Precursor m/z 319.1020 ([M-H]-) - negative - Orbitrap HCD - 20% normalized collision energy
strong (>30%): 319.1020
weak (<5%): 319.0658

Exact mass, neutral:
320.1096
Assigned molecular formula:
C18H16N4S
What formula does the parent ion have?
C18H15N4S-
